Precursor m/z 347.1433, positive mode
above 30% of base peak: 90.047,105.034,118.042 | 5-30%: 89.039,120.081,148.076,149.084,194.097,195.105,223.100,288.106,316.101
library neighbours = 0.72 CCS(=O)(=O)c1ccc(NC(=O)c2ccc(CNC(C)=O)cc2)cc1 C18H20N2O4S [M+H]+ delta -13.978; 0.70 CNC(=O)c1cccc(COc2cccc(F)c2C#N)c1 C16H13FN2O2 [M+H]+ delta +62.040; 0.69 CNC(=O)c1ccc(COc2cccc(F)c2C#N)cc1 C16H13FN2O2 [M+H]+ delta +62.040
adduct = [M+H]+
formula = C18H22N2O3S
precursor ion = C18H23N2O3S+
rdbe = 9
smiles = CNC(=O)c1ccc(CN(C)c2ccc(S(=O)(=O)CC)cc2)cc1
instrument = Bruker timsTOF Pro 2
collision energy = 40 eV
ccs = 173.6
